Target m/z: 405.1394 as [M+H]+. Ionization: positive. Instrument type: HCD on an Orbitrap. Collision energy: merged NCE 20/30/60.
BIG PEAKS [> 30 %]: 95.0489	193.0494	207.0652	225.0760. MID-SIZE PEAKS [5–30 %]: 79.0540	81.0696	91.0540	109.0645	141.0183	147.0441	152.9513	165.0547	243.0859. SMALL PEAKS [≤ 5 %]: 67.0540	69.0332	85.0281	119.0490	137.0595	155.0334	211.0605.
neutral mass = 404.1319
precursor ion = C17H25O11+
fragments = 225.0760 C11H13O5+; 207.0652 C11H11O4+; 193.0494 C10H9O4+
neutral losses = C6H12O6 (a hexose) to 225.0760
formula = C17H24O11
rdbe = 6
class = Lipids and lipid-like molecules > Prenol lipids > Terpene glycosides
np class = Terpenoids > Monoterpenoids
groups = ester; ketone; alcohol; methoxy; glycoside
name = Hastatoside
smiles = COC(=O)C1=COC(OC2OC(CO)C(O)C(O)C2O)C2C(C)CC(=O)C12O
main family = Verbenaceae
